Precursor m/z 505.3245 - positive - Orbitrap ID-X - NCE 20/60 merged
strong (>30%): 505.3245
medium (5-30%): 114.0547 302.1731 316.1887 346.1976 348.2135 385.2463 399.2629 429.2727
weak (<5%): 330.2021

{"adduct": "[M+H]+", "neutral_mass": "504.3173", "formula": "C24H40N8O4", "rdbe": "9", "class": "Organonitrogen compounds / Amines", "name": "dipyridamole", "smiles": "OCCN(CCO)c1nc(N2CCCCC2)c2nc(N(CCO)CCO)nc(N3CCCCC3)c2n1", "reported_from": "Prangos ferulacea"}
